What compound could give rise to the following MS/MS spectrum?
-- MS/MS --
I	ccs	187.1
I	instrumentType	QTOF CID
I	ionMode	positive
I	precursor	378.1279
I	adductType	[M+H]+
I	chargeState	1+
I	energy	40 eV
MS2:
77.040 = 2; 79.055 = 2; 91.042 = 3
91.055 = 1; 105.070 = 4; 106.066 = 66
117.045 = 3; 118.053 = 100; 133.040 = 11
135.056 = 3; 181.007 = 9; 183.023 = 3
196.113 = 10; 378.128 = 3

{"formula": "C21H19N3O2S", "smiles": "O=S(=O)(c1c[nH]c2ncccc12)N(CCc1ccccc1)c1ccccc1"}
